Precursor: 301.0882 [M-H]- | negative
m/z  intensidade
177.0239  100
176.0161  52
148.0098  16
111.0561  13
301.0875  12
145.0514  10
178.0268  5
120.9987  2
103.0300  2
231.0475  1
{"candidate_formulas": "C14H20Cl2N2O (+0.7 ppm), C13H14N6OS (+1.6 ppm), C11H20ClFO6 (+7.4 ppm), C15H12F2N4O (-8.1 ppm); 55 CHNOPSFCl formulas within 10 ppm", "formula": "C13H14N6OS", "rdbe": "10", "groups": "thioether; pyridine", "smiles": "CC(C)c1nc(CSc2n[nH]c(-c3cccnc3)n2)no1", "instrument": "Bruker timsTOF Pro 2", "collision_energy": "stepped 20/40/60 eV", "ccs": "174.9"}
